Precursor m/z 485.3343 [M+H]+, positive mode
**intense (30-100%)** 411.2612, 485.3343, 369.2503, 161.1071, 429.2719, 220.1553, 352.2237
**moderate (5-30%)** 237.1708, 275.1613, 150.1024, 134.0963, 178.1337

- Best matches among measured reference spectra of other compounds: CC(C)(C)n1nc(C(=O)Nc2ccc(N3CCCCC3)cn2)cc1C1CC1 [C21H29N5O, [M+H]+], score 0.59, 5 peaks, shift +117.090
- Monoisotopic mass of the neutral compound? 484.3274
- Candidate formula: C25H40N8O2
- Determine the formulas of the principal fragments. 429.2719 C21H33N8O2+; 411.2612 C21H31N8O+; 369.2503 C19H29N8+; 220.1553 C11H18N5+; 161.1071 C10H13N2+
- Moieties: amide, lactam, secondary amine, pyrazole
- Give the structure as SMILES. CC(=O)NC1CC(NC(C)(C)C)CCC1N1CCC(Nc2ncnc3cc(C(C)(C)C)nn23)C1=O
- Instrument: Orbitrap ID-X, MSn scans merged into one pseudo-MS2
- Energy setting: merged NCE 20/40/45/60
